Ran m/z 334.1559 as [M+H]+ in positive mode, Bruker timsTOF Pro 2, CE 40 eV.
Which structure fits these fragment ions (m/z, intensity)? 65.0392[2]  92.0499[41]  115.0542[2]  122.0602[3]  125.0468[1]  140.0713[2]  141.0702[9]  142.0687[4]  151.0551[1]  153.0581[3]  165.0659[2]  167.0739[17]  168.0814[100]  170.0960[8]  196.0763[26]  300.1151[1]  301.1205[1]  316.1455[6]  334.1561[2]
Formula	C20H19N3O2
Smiles	COc1ccc(C)nc1NC(=O)c1cncc(-c2ccc(C)cc2)c1
